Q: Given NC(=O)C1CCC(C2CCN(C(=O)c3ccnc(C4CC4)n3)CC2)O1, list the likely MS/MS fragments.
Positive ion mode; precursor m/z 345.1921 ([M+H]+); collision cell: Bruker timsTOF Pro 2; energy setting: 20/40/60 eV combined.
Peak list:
91.0546 <8> "C7H7+"
92.0504 <5> "C6H6N+"
93.0703 <5> "C7H9+"
119.0608 <45> "C7H7N2+"
164.0824 <5> "C8H10N3O+"
176.0824 <20> "C9H10N3O+"
300.1715 <15> "C17H22N3O2+"
345.1930 <100> "C18H25N4O3+"
CCS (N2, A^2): 178.4
